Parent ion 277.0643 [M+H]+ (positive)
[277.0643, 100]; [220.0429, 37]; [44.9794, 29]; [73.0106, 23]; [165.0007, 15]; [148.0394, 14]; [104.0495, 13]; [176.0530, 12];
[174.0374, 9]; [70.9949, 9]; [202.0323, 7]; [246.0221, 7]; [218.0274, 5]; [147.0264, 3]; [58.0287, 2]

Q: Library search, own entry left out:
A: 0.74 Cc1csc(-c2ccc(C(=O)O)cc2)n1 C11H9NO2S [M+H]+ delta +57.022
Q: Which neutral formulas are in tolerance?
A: C13H12N2O3S (+0.6 ppm), C6H18ClN4O2PS (-2.3 ppm), C13H10ClFN4 (-2.8 ppm), C7H18Cl2N4OS (-2.9 ppm); 24 CHNOPSFCl formulas within 5 ppm
Q: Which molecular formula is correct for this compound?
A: C13H12N2O3S
Q: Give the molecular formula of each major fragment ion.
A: 246.0221 C12H8NO3S+, 220.0429 C11H10NO2S+, 218.0274 C11H8NO2S+, 202.0323 C11H8NOS+, 176.0530 C10H10NS+, 174.0374 C10H8NS+
Q: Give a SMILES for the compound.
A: s1c(-c2cccc(C(=O)O)c2)nc(C)c1C(=O)NC
Q: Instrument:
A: Orbitrap ID-X
Q: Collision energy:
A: merged NCE 20/45/60
